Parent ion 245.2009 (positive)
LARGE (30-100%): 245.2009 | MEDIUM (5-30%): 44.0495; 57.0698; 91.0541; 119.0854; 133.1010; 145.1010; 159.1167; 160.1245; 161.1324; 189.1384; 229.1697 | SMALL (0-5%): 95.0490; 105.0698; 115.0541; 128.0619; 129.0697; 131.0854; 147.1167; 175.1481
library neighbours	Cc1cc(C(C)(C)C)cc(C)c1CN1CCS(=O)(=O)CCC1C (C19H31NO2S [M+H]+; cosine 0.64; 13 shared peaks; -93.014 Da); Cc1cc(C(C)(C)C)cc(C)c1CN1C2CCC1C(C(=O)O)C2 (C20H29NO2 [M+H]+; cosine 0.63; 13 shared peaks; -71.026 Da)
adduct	[M+H]+
neutral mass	244.1939
formula	C16H24N2
precursor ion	C16H25N2+
diagnostic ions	91.0541 = benzyl/tropylium, 57.0698 = butyl cation
class	Phenylpropanes
groups	benzene ring
smiles	Cc1cc(C(C)(C)C)cc(C)c1CC1=NCCN1
name	xylometazoline
instrument	Orbitrap ID-X, MSn scans merged into one pseudo-MS2
collision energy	stepped or merged NCE 20/40/60
